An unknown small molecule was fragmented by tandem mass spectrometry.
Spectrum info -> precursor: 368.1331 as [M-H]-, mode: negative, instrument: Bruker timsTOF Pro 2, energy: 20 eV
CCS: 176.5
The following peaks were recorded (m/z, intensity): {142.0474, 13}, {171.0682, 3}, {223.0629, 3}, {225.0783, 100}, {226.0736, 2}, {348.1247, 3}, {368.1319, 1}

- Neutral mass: 369.1401
- Proposed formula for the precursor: C19H16F2N5O-
- From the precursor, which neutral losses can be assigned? FH (hydrogen fluoride) to 348.1247
- Formula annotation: C19H17F2N5O
- Structure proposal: Cc1nc2c(C#N)cnn2c(C)c1CCC(=O)N(C)c1cc(F)ccc1F
